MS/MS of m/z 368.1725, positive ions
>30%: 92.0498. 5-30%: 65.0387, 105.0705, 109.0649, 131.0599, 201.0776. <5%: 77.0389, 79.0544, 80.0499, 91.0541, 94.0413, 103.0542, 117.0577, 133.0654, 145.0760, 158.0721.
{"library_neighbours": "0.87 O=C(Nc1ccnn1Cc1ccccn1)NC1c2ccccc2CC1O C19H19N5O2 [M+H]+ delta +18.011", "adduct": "[M+H]+", "candidate_formulas": "C19H21N5O3 (+2.1 ppm), C11H25F4N5O2S (-3.5 ppm), C19H21F4N3 (-5.3 ppm), C18H25NO7 (+5.8 ppm); 56 CHNOPSFCl formulas within 10 ppm", "formula": "C19H21N5O3", "precursor_ion": "C19H22N5O3+", "fragments": "201.0776 C10H9N4O+, 105.0705 C8H9+, 92.0498 C6H6N+", "smiles": "CC(CO)(NC(=O)Nc1ccn(Cc2ccccn2)n1)c1cccc(O)c1", "instrument": "Bruker timsTOF Pro 2", "collision_energy": "60 eV", "ccs": "187.7"}
